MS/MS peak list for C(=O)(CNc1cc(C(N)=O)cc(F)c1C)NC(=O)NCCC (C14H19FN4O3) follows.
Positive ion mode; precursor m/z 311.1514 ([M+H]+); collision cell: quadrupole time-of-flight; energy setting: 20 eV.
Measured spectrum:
141.0684 → 24 / 143.0823 → 116 C6H11N2O2+ / 152.0518 → 21 C8H7FNO+ / 164.0511 → 671 C9H7FNO+ / 181.0778 → 371 C9H10FN2O+ /
182.0614 → 110 / 207.0573 → 823 C10H8FN2O2+ / 209.0729 → 437 C10H10FN2O2+ / 235.0522 → 1000 C11H8FN2O3+ / 252.0781 → 366 C11H11FN3O3+
